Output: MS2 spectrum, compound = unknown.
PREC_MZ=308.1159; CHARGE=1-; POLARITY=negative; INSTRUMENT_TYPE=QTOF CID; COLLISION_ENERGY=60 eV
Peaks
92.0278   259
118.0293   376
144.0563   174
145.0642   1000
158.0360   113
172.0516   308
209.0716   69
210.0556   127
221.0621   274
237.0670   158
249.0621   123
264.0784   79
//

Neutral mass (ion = [M-H]-): 308.1159 + 1.0073 = 309.1232 Da.
formula_candidates=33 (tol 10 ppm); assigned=C16H15N5O2; error=+1.9 ppm; rdbe=12
Formulas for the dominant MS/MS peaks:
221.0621 C15H9O2-, loss of CH5N5
144.0563 C8H6N3-, loss of C8H8N2O2
118.0293 C7H4NO-, loss of C9H10N4O
Which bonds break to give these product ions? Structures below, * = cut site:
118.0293 *NC(=O)c1ccc(*)cc1
We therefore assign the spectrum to COc1ccc(C(=O)Nc2ccc(-n3cnnn3)c(C)c2)cc1, a compound of formula C16H15N5O2.
